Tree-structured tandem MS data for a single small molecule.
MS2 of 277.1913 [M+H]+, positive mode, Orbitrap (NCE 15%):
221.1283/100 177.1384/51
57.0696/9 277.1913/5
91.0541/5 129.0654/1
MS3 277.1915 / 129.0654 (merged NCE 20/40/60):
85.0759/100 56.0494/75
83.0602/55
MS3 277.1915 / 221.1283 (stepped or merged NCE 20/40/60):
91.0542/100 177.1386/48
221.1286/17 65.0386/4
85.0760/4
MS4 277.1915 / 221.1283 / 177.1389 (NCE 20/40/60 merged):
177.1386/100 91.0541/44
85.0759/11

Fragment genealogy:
C16H25N2O2+, minus C11H16 gives C5H9N2O2+
C16H25N2O2+, minus C4H8 gives C12H17N2O2+, minus CO2 gives C11H17N2+
formula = C16H24N2O2
smiles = CC(C)(C)OC(=O)N1CCN(Cc2ccccc2)CC1
